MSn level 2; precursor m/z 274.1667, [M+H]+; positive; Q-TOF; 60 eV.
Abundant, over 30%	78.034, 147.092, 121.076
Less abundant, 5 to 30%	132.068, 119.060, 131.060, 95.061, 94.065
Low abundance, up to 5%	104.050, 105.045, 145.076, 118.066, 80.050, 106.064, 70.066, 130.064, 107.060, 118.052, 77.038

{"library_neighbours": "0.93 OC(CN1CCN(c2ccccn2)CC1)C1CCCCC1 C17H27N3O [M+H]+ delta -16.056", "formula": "C14H19N5O", "fragments": "147.092 C9H11N2+; 132.068 C8H8N2+; 121.076 C7H9N2+; 119.060 C7H7N2+; 78.034 C5H4N+", "smiles": "Cc1noc(C(C)N2CCN(c3ccccn3)CC2)n1"}
